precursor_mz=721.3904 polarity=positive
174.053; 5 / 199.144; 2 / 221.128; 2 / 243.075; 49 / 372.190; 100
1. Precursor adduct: [2M+Na]+
2. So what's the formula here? C18H27N3O4
3. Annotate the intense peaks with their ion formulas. 372.190 C18H27N3NaO4+, 243.075 C11H12N2NaO3+, 174.053 C8H9NNaO2+
4. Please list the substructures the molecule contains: amide, urea, benzene ring, piperidine
5. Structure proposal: CCOC1CCN(C(=O)NCCOc2cccc(NC(C)=O)c2)CC1
6. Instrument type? Bruker timsTOF Pro 2
7. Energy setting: 60 eV
8. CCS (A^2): 263.0
